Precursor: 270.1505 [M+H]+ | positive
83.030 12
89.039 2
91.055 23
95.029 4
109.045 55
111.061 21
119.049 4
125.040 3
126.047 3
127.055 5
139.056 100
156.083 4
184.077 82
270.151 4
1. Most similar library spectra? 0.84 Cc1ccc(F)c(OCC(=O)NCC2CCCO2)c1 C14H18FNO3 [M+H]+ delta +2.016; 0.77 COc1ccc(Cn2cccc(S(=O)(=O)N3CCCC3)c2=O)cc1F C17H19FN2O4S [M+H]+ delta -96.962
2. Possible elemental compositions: C14H20FNO3 (+1.9 ppm), C12H22F3NS (+2.7 ppm), C7H23N7S2 (-9.0 ppm); 16 CHNOPSFCl formulas within 10 ppm
3. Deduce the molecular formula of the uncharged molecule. C14H20FNO3
4. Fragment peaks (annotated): 184.077 C9H11FNO2+, 156.083 C8H11FNO+, 139.056 C8H8FO+, 127.055 C7H8FO+, 111.061 C7H8F+, 109.045 C7H6F+, 95.029 C6H4F+, 83.030 C5H4F+
5. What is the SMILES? CCC(C)(CO)NC(=O)COc1cc(C)ccc1F
6. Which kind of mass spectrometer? Bruker timsTOF Pro 2
7. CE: stepped 20/40/60 eV
8. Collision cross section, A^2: 162.4
